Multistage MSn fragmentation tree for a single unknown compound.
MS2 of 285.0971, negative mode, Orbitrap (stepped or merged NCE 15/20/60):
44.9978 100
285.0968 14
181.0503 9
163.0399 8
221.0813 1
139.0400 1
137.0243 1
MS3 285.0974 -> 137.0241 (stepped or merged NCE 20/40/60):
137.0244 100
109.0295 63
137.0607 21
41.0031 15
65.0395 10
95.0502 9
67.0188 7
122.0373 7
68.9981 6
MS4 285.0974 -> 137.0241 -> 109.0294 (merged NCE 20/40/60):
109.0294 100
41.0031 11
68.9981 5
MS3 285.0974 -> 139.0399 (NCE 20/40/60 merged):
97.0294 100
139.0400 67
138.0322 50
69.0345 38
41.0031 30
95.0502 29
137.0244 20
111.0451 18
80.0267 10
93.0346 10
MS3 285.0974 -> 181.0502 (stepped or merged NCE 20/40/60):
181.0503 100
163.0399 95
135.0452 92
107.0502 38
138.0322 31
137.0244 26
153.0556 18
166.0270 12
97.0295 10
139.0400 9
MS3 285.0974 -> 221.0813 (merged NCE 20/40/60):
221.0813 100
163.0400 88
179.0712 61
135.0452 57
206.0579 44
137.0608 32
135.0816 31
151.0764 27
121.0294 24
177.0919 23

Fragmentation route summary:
C13H17O7- -(C6H12O4)-> C7H5O3- -(CO)-> C6H5O2-
C13H17O7- -(C6H10O4)-> C7H7O3-
C13H17O7- -(C4H8O3)-> C9H9O4-
C13H17O7- -(CH4O3)-> C12H13O4-
adduct: [M+HCOO]-
formula: C12H16O5
class: Carbonyl compounds
name: Acremine I
smiles: CC(C)(O)C1OC1C1=CC(=O)C2(C)OC2C1O
